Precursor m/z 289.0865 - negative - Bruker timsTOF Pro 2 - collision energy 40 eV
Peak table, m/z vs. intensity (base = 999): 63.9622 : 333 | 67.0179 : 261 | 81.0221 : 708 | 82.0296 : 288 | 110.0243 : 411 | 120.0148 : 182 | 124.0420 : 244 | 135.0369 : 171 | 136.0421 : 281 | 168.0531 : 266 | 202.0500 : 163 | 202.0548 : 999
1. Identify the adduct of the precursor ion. [M-H]-
2. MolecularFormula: C11H18N2O5S
3. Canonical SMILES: CC(C)(C)NS(=O)(=O)c1ccc(C(=O)NCCO)o1
